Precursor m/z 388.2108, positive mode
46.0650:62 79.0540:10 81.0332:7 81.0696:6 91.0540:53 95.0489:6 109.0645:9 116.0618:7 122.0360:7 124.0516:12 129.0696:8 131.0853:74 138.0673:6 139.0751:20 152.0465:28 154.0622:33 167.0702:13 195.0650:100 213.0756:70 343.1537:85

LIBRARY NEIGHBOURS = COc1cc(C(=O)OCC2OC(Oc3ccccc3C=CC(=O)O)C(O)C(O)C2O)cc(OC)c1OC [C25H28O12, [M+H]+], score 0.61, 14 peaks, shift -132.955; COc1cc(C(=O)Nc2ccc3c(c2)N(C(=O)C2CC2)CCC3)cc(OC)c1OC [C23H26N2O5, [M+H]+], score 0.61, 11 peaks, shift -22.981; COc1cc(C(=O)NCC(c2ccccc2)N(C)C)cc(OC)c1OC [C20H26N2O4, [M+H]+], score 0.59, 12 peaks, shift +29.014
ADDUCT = [M+H]+
CANDIDATE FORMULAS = C16H30N5O4P (0.0 ppm), C22H29NO5 (-2.7 ppm), C18H25N7O3 (+4.2 ppm); 30 CHNOPSFCl formulas within 5 ppm
FORMULA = C22H29NO5
RDBE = 9
CLASS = Benzenoids > Benzene and substituted derivatives > Benzoic acids and derivatives
SMILES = CCC(COC(=O)c1cc(OC)c(OC)c(OC)c1)(c1ccccc1)N(C)C
NAME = 2-(dimethylamino)-2-phenylbutyl 3,4,5-trimethoxybenzoate
INSTRUMENT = Orbitrap ID-X
COLLISION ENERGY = merged NCE 15/20/60
